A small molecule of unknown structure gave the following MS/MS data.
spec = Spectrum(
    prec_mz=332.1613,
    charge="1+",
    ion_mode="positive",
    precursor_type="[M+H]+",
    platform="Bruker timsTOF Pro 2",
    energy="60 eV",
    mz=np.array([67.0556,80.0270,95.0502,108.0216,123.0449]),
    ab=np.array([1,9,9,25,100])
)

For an [M+H]+ ion, the uncharged species has mass 332.1613 - 1.0073 = 331.1540 Da.
There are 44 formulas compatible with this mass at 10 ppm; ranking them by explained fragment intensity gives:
C10H21N9O2S +0.4 ppm, 100%
C14H22FN3O5 -1.0 ppm, 100%
C17H21N3O4 +2.5 ppm, 100%
C15H26NO5P -2.5 ppm, 100%
Tied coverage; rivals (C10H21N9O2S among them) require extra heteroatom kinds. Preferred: C17H21N3O4, +2.5 ppm, RDBE 9.
The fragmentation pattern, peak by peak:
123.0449 C7H7O2+, loss of C10H15N3O2
95.0502 C6H7O+, loss of C11H15N3O3
Possible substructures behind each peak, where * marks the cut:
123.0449 *C(=O)c1ccoc1CC
95.0502 *c1ccoc1CC
Here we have (2R,3S)-3-(3-cyclopropyl-1,2,4-oxadiazol-5-yl)-4-(2-ethylfuran-3-carbonyl)-2-methylmorpholine, C17H21N3O4, whose SMILES is CCc1occc1C(=O)N1CCOC(C)C1c1nc(C2CC2)no1.
